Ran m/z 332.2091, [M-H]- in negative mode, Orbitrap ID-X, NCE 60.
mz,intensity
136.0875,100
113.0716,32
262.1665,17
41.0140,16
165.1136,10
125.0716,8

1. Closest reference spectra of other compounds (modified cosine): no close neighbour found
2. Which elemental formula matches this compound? C17H27N5O2
3. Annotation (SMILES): CCCC(=O)N1CCCC1C(=O)NCc1nnc2n1CCCCC2
